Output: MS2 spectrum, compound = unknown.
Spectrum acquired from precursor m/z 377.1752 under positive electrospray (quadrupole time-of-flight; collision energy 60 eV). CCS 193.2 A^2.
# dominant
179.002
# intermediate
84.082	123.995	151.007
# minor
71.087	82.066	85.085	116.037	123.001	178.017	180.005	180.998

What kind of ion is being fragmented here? [M+H]+. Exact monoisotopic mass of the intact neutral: 376.1666. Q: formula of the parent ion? C19H26ClN4O2+. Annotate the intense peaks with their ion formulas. 179.002 C8H4ClN2O+, 151.007 C7H4ClN2+, 84.082 C5H10N+. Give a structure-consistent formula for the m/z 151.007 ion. C7H4ClN2+. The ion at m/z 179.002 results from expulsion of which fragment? C11H22N2O. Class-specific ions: 84.082 = tetrahydropyridinium (piperidine type). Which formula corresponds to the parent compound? C19H25ClN4O2. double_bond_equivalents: 9. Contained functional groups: amide, benzene ring, piperidine, pyrazole, aryl chloride. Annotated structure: CCC(CC)C(=O)N1CCC(NC(=O)c2n[nH]c3ccc(Cl)cc23)CC1.
